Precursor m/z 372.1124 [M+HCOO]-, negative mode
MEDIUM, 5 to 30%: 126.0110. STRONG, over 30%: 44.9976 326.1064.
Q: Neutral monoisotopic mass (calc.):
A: 327.1138
Q: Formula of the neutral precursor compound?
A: C18H18ClN3O
Q: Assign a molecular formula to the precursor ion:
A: C19H19ClN3O3-
Q: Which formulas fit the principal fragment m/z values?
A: 326.1064 C18H17ClN3O-; 126.0110 C6H5ClN-
Q: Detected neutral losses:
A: CH2O2 (formic acid from the adduct) to 326.1064
Q: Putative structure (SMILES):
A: Cc1cc2cc(CNC(=O)Nc3ccc(Cl)cc3)ccc2n1C
Q: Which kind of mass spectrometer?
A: Orbitrap ID-X
Q: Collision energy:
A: 15% (normalized)
